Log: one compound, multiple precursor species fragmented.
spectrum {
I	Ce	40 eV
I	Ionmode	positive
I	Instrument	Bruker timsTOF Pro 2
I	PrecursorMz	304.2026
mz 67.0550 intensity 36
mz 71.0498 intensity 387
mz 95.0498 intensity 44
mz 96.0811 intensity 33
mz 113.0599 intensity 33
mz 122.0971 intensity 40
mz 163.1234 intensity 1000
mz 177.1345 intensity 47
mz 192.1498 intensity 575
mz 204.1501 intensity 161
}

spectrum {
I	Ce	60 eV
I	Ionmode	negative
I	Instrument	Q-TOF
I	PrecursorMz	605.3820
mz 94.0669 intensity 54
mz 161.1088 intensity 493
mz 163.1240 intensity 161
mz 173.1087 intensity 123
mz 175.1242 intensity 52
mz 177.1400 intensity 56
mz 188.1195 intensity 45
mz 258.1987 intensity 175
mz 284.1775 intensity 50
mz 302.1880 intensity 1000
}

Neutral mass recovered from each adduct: 303.1953 from 304.2026 as [M+H]+; 303.1946 from 605.3820 as [2M-H]-.
{"formula": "C17H25N3O2", "fragments": "from the [M+H]+ precursor, 204.1501 C12H18N3+; 192.1498 C11H18N3+; 163.1234 C10H15N2+; 95.0498 C6H7O+; 71.0498 C4H7O+", "smiles": "CC(C)(C)c1ncc2c(n1)CCN(CC1(CC(=O)O)CC1)C2"}
